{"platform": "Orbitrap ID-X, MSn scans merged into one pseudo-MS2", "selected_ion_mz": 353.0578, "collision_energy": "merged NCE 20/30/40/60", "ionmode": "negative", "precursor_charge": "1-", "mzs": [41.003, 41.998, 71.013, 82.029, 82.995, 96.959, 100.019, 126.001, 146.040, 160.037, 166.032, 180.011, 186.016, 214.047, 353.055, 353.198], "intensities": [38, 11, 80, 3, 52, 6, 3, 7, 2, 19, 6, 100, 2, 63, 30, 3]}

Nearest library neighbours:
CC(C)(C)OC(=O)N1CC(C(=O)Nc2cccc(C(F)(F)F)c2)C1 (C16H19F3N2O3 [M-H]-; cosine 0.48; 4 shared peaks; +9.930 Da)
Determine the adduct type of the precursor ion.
[M-H]-
State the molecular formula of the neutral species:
C16H13F3N2O2S
What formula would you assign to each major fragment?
160.037 C7H5F3N-; 82.029 C4H4NO-; 41.998 CNO-; 41.003 C2HO-
Neutral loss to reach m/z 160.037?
C9H7NO2S
Which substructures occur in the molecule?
amide; benzene ring; thiophene; trifluoromethyl
Q: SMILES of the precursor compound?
O=C(Nc1ccccc1C(F)(F)F)C1CN(C(=O)c2cccs2)C1
